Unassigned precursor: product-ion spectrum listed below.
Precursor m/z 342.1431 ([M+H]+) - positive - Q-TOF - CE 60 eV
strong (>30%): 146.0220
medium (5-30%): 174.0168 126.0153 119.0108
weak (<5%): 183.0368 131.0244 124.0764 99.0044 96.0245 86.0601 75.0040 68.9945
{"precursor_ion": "C16H19F3N3O2+", "formula": "C16H18F3N3O2", "smiles": "O=C(c1cnccc1C(F)(F)F)N1CCC(N2CCCC2=O)CC1"}
